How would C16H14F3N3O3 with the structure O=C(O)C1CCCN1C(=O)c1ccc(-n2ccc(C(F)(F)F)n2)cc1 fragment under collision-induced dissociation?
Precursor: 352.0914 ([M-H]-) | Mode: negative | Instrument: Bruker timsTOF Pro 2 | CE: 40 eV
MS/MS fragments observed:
above 30% of base peak: 211.0489
5-30%: 135.0175, 211.0877, 278.0542, 252.0737
below 5%: 144.0461, 183.0922, 116.0502, 306.0865, 280.0703
